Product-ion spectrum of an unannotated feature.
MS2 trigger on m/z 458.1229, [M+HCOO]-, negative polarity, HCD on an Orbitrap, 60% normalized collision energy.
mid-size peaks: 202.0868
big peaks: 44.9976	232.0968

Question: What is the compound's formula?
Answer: C20H20ClN5O3
Question: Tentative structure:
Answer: c1(N2CCCC(C(=O)NCc3ccc4c(c3)OCO4)C2)nnc2c(Cl)cccn12
Question: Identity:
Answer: N-[(2H-1,3-BENZODIOXOL-5-YL)METHYL]-1-{8-CHLORO-[1,2,4]TRIAZOLO[4,3-A]PYRIDIN-3-YL}PIPERIDINE-3-CARBOXAMIDE
